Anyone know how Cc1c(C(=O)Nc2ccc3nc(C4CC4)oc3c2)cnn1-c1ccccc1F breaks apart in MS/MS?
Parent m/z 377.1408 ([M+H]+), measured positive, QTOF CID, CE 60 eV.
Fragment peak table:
strong (>30%): 201.0672 203.0623
medium (5-30%): 80.0504 106.0298 128.0506 134.0423 136.0568 145.0768 148.0566 155.0614 159.0571 173.0353 174.0798 175.0673 175.0874
CCS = 201.6
